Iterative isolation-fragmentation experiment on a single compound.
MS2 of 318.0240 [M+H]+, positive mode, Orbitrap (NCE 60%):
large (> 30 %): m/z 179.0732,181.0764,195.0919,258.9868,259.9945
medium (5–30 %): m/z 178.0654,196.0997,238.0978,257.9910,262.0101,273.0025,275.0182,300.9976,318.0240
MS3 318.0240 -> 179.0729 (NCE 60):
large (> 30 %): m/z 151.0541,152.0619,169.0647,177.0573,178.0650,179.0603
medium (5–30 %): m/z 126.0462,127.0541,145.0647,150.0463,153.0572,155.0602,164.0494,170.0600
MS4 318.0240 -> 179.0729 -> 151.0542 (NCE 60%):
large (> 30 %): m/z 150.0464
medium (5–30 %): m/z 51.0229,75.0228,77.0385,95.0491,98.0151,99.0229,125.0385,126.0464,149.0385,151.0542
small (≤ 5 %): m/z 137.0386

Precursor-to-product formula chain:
C14H13BrN3O+ -(CH4BrN2O)-> C13H9N+ -(CH2N)-> C12H7+
1. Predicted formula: C14H12BrN3O
2. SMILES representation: C1(=O)NCCc2cc(-c3cc(Br)cnc3N)ccc21
